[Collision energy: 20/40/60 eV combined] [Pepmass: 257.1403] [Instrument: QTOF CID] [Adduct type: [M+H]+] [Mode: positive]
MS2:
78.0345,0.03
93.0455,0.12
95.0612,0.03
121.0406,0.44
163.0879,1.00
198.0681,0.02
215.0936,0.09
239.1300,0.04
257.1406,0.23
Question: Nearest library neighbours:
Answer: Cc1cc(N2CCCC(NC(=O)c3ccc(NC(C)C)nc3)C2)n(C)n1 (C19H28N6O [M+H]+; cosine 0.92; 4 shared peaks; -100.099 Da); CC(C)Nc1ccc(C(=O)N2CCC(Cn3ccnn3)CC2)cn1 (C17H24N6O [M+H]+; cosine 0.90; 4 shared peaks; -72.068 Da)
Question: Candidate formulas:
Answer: C11H17FN4O2 (-2.1 ppm), C14H16N4O (+2.4 ppm), C14H24S2 (+4.2 ppm), C9H16F4N4 (+7.5 ppm); 14 CHNOPSFCl formulas within 10 ppm
Question: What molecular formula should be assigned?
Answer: C14H16N4O
Question: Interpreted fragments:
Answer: 239.1300 C14H15N4+; 215.0936 C11H11N4O+; 163.0879 C9H11N2O+; 121.0406 C6H5N2O+; 93.0455 C5H5N2+
Question: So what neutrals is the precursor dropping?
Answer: H2O (water) to 239.1300; C3H6 (propene) to 215.0936
Question: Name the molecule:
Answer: 6-[(propan-2-yl)amino]-N-(pyridin-2-yl)pyridine-3-carboxamide
Question: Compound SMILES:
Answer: CC(C)Nc1ccc(C(=O)Nc2ccccn2)cn1
